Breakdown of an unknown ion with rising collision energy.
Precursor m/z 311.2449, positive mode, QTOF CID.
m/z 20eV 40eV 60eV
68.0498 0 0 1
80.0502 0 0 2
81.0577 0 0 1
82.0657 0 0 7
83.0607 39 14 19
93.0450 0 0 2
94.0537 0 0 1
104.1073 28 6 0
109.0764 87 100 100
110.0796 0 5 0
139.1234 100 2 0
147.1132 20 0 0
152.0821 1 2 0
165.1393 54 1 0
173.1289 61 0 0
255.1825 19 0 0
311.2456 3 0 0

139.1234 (C8H15N2+) is most intense at low collision energy but is overtaken by 109.0764 (C6H9N2+) at high collision energy.
ADDUCT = [M+H]+
FRAGMENTS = 255.1825 C12H23N4O2+, 173.1289 C8H17N2O2+, 165.1393 C10H17N2+, 147.1132 C6H15N2O2+, 139.1234 C8H15N2+, 109.0764 C6H9N2+, 104.1073 C5H14NO+, 83.0607 C4H7N2+
FORMULA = C16H30N4O2
SMILES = Cc1nn(C(C)(C)C)cc1C(C)NC(=O)NC(CO)C(C)C
